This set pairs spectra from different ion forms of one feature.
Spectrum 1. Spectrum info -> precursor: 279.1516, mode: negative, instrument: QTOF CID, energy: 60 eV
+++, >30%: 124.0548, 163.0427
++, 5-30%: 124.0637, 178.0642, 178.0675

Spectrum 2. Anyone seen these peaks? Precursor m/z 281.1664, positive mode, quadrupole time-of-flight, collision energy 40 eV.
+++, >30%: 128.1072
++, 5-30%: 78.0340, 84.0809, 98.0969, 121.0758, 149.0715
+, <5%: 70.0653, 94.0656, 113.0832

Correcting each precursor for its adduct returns 280.1589 from 279.1516 as [M-H]-, 280.1591 from 281.1664 as [M+H]+.
FORMULA: C15H21FN2O2
FRAGMENTS: from the [M-H]- precursor, 178.0675 C10H9FNO-, 124.0637 C6H8N2O-, 124.0548 C7H7FN-
SMILES: Cc1ccc(NC(=O)C(C)N2CCOC(C)C2)cc1F
